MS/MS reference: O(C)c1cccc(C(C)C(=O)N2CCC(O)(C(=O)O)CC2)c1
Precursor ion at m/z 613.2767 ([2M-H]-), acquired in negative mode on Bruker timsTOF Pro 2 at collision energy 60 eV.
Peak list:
144.067	13 = C6H10NO3-
178.087	10 = C10H12NO2-
306.134	100 = C16H20NO5-
CCS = 243.9
